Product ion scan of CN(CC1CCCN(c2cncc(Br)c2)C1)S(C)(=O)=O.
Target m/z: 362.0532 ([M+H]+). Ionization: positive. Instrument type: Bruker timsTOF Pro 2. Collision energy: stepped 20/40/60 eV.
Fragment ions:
> 30 %: 362.0536 [C13H21BrN3O2S+], 239.0186 [C10H12BrN2+]
5–30 %: 198.9874 [C7H8BrN2+], 184.9719 [C6H6BrN2+], 240.0248, 122.0277 [C3H8NO2S+], 237.0030 [C10H10BrN2+], 253.0286, 210.9869 [C8H8BrN2+], 156.9530 [C5H4BrN+], 161.1076 [C10H13N2+], 252.0254
Ion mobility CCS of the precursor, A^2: 168.8
